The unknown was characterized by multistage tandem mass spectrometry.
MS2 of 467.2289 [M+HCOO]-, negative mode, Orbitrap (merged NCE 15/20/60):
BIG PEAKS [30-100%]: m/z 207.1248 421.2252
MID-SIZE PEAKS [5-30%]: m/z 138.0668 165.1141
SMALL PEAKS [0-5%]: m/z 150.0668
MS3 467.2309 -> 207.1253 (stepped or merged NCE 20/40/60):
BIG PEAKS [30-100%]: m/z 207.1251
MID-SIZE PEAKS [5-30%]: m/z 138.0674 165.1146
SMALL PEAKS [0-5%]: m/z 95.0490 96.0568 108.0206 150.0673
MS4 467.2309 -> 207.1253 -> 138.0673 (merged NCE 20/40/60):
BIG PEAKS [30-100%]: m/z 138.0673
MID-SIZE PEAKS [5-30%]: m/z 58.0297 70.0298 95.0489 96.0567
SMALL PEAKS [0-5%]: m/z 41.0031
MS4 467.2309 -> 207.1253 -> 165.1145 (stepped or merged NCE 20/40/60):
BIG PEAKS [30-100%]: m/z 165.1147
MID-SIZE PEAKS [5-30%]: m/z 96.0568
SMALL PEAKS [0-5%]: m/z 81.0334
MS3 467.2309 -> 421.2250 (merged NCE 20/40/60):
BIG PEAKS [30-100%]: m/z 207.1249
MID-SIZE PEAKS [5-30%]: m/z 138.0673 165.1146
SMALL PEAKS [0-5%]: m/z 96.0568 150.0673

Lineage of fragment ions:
C25H31N4O5- -(C15H16O4)-> C10H15N4O- -(C4H7N)-> C6H8N3O-
C25H31N4O5- -(C15H16O4)-> C10H15N4O- -(C2H2O)-> C8H13N4-
C25H31N4O5- -(CH2O2)-> C24H29N4O3-
formula	C24H30N4O3
smiles	CC(=O)Nc1cn[nH]c1C1CCCN(C(=O)Cc2coc3cc(C)c(C(C)C)cc23)C1
